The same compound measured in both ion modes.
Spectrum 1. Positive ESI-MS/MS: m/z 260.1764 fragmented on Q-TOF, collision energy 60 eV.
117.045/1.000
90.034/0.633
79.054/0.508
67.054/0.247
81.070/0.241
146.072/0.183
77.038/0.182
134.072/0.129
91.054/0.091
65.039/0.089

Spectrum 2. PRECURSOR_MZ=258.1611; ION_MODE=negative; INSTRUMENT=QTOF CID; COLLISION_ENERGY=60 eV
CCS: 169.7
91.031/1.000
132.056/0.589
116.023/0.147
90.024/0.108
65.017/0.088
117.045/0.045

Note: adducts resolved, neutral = 259.1691 from 260.1764 as [M+H]+; 259.1684 from 258.1611 as [M-H]-.
Formula	C15H21N3O
Fragments	from the [M+H]+ precursor, 117.045 C7H5N2+, 90.034 C6H4N+, 81.070 C6H9+, 79.054 C6H7+, 67.054 C5H7+
Smiles	Cc1nc(NCC2CCOC(C)(C)C2)ccc1C#N
